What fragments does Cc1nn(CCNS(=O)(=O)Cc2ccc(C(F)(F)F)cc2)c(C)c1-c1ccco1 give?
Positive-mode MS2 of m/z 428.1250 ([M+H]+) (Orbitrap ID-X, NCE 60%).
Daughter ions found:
SMALL PEAKS [≤ 5 %]: [176.095 [C10H12N2O+]]
MID-SIZE PEAKS [5–30 %]: [109.045 [C7H6F+], 162.079 [C9H10N2O+], 163.086 [C9H11N2O+], 175.087 [C10H11N2O+]]
BIG PEAKS [> 30 %]: [159.042 [C8H6F3+]]
